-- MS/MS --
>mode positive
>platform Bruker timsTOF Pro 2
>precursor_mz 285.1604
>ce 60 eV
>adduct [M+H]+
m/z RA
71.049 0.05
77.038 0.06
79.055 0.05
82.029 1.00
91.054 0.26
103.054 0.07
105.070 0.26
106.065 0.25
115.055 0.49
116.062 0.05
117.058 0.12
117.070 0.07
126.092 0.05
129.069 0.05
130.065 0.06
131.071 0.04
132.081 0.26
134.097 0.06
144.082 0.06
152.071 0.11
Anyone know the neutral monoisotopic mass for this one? 284.1525
PRECURSOR_FORMULA: C17H21N2O2+
What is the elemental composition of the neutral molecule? C17H20N2O2
How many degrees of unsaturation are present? 9
Suggested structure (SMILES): Cc1noc(C(C)C)c1C(=O)Nc1ccc2c(c1)CCC2
